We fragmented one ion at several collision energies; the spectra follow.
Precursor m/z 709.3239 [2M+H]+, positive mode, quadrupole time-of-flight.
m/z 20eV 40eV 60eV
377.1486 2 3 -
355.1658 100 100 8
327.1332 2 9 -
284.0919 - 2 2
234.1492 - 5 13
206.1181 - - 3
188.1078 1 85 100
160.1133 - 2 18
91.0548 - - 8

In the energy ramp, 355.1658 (C20H23N2O4+) starts as the base peak and 188.1078 (C12H14NO+) ends as it.
fragments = 355.1658 C20H23N2O4+; 188.1078 C12H14NO+; 160.1133 C11H14N+
formula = C20H22N2O4
smiles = c1(C(=O)OCc2ccc(C(=O)N3CCCC3)cc2)cccnc1OCC
